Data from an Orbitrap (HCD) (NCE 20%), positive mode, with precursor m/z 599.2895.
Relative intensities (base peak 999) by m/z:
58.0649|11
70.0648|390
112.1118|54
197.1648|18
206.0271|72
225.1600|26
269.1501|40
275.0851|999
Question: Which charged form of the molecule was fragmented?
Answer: [M+H]+
Question: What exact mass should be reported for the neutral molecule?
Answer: 598.2825
Question: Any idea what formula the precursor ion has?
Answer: C31H43N4O6S+
Question: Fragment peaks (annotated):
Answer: 275.0851 C14H15N2O2S+, 269.1501 C13H21N2O4+, 206.0271 C10H8NO2S+, 112.1118 C7H14N+, 70.0648 C4H8N+
Question: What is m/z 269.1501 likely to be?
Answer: C13H21N2O4+
Question: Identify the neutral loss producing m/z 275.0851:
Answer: C17H28N2O4
Question: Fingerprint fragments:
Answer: 70.0648 = pyrrolinium (proline/pyrrolidine immonium)
Question: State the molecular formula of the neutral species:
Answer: C31H42N4O6S
Question: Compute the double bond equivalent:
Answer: 13
Question: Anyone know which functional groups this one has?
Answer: amide; ketone; phenol; carbamate; benzene ring; pyrrolidine; thiazole
Question: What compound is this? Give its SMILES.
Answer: CC(C(=O)NC(C(=O)N1CCCC1c1nc(C(=O)c2cccc(O)c2)cs1)C1CCCCC1)N(C)C(=O)OC(C)(C)C
Question: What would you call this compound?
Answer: cIAP1 ligand 1
